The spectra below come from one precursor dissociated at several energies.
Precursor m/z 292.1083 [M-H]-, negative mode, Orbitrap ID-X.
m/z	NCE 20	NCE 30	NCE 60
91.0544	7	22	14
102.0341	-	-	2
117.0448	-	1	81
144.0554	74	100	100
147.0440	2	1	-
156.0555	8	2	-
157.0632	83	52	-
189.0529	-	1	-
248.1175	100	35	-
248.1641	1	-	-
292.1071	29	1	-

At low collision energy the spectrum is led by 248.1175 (C16H14N3-); at high energy, 144.0554 (C8H6N3-) takes over.
Composition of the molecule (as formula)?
C17H15N3O2
Report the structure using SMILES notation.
O=C(O)C(Cc1ccccc1)Nc1ncnc2ccccc12
